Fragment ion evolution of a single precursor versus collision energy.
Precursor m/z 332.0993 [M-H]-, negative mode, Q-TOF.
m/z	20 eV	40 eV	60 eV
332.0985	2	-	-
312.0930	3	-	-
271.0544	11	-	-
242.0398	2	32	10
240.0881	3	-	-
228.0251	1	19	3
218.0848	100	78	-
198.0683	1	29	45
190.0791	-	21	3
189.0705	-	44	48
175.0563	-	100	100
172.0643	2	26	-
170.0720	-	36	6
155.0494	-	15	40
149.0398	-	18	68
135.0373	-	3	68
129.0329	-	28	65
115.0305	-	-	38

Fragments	271.0544 C12H9N5OS-, 218.0848 C10H9FN5-, 170.0720 C10H8N3-
Formula	C15H16FN5OS
Smiles	C=CCSCC(=O)Nc1cc(-n2nnnc2C2CC2)ccc1F
